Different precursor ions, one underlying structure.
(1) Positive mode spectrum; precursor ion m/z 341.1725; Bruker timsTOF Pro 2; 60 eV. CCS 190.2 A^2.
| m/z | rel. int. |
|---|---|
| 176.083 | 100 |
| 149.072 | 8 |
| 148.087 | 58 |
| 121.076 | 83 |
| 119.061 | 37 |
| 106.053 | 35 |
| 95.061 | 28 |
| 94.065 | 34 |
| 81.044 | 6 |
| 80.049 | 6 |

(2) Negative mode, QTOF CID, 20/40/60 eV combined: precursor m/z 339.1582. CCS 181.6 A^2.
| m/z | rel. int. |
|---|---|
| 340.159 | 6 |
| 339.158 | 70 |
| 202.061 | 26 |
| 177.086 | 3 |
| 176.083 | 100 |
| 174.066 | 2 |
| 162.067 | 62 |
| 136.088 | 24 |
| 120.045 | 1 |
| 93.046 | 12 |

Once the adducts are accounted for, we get 340.1652 from 341.1725 as [M+H]+; 340.1655 from 339.1582 as [M-H]-.
{"formula": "C17H20N6O2", "fragments": "from the [M+H]+ precursor, 176.083 C9H10N3O+; 148.087 C8H10N3+; 121.076 C7H9N2+; 119.061 C7H7N2+; 106.053 C6H6N2+", "smiles": "Cc1nc2cc(=O)[nH]n2c(C)c1CC(=O)NC1CC(c2ncc[nH]2)C1"}
